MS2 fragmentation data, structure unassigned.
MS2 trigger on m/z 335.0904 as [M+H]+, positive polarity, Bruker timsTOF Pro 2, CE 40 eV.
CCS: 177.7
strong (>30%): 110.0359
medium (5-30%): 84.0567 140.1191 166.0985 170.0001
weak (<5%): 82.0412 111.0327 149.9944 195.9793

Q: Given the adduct [M+H]+, what is the neutral mass? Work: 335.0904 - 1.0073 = 334.0831 Da.
Got 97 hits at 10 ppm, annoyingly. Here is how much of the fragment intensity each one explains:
C14H15N4O4P +0.1 ppm, 100%
C15H15ClN4O3 -0.4 ppm, 100%
C8H14F4N6O2S -1.1 ppm, 100%
C10H16Cl2N8O +2.1 ppm, 100%
C11H13F3N6OS +2.3 ppm, 100%
Fragment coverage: C11H13F3N6OS equals C14H15N4O4P. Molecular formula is C11H13F3N6OS (+2.3 ppm, RDBE 7).
Interpreting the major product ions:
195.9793 C4HF3N3OS+, loss of C7H13N3
170.0001 C3H3F3N3S+, loss of C8H11N3O
166.0985 C8H12N3O+, loss of C3H2F3N3S
140.1191 C7H14N3+, loss of C4F3N3OS
110.0359 C4H4N3O+, loss of C7H10F3N3S
84.0567 C3H6N3+, loss of C8H8F3N3OS
Fragments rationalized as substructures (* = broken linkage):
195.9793 *C(=O)Nc1nnc(C(F)(F)F)s1
170.0001 *Nc1nnc(C(F)(F)F)s1
166.0985 *C(=O)Nc1cnn(CC(C)C)c1
140.1191 *Nc1cnn(CC(C)C)c1
The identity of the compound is CC(C)Cn1cc(NC(=O)Nc2nnc(C(F)(F)F)s2)cn1, formula C11H13F3N6OS.
